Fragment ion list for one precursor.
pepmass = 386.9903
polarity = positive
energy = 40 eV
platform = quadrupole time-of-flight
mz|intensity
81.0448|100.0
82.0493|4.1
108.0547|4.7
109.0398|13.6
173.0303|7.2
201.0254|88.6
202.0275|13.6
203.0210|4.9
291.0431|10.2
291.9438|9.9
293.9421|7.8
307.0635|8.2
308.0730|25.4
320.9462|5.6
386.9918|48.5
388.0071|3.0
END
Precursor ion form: [M+H]+. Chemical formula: C16H11BrN4OS. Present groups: benzene ring, thiophene, imidazole, pyrimidine, aryl bromide. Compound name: 5-(4-bromophenyl)-2-[(1H-imidazol-5-yl)methyl]-3H,4H-thieno[2,3-d]pyrimidin-4-one. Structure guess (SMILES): c1cc(Br)ccc1-c1csc2nc(Cc3cnc[nH]3)[nH]c(=O)c12.
